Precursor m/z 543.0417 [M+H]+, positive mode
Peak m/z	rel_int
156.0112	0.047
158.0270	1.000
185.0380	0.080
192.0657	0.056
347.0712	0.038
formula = C18H18N6O8S3
class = Lactams / Beta lactams
name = Cefonicid
smiles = O=C(O)C1=C(CSc2nnnn2CS(=O)(=O)O)CSC2C(NC(=O)C(O)c3ccccc3)C(=O)N12
instrument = Orbitrap ID-X
collision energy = NCE 20
